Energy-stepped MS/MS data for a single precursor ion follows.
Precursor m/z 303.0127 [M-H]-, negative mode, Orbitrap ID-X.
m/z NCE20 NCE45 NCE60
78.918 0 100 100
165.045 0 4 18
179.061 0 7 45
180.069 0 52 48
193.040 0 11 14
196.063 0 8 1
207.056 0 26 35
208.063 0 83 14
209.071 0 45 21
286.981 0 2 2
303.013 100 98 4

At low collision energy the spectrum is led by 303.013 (C14H12BrN2O-); at high energy, 78.918 (Br-) takes over.
{"fragments": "209.071 C13H9N2O-; 208.063 C13H8N2O-; 207.056 C13H7N2O-; 180.069 C12H8N2-; 179.061 C12H7N2-; 78.918 Br-", "formula": "C14H13BrN2O", "smiles": "CC(C)(C)c1cc(C=C(C#N)C#N)cc(Br)c1O"}
